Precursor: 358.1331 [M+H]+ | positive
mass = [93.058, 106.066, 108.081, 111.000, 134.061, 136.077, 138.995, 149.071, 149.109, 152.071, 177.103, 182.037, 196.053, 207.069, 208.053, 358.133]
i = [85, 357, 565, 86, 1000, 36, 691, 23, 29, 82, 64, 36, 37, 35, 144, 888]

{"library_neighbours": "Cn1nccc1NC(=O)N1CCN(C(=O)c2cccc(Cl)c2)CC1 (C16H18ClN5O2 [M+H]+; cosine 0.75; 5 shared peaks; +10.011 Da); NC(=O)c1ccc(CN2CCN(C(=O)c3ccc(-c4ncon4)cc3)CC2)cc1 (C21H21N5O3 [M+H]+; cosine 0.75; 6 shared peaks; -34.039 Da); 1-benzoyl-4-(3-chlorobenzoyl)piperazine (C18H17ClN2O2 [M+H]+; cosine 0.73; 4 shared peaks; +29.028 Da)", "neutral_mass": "357.1244", "formula": "C19H20ClN3O2", "groups": "amide, benzene ring, pyridine, piperazine, aryl chloride", "smiles": "CCc1cnccc1C(=O)N1CCN(C(=O)c2cccc(Cl)c2)CC1", "name": "1-(3-chlorobenzoyl)-4-(3-ethylpyridine-4-carbonyl)piperazine", "instrument": "Bruker timsTOF Pro 2", "collision_energy": "40 eV"}
